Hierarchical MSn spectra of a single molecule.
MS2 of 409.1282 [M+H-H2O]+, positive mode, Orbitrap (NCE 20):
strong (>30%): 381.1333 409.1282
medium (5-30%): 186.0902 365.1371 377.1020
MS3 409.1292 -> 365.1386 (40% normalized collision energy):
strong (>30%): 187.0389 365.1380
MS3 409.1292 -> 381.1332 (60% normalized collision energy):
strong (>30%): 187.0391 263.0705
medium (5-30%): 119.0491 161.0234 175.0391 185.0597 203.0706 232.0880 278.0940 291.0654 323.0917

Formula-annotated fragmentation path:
C23H21O7+ -(CO2)-> C22H21O5+
C23H21O7+ -(CO)-> C22H21O6+
{"formula": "C23H22O8", "class": "Rotenoids", "smiles": "C=C(C)C1Cc2c(ccc3c2OC2C(O)Oc4cc(OC)c(OC)cc4C2(O)C3=O)O1"}
